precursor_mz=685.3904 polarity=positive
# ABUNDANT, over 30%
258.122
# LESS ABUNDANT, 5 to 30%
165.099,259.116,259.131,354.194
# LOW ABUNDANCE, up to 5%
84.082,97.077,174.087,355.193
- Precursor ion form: [2M+Na]+
- State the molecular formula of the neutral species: C17H25N5O2
- Ion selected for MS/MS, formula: C34H50N10NaO4+
- For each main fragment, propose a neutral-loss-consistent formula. 258.122 C12H17N3NaO2+
- Any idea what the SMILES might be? Cc1cc(C)n(C(C)CC(=O)NC2(c3noc(C)n3)CCCC2)n1
- Instrument: Bruker timsTOF Pro 2
- Collision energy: 60 eV
- Collision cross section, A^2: 260.3
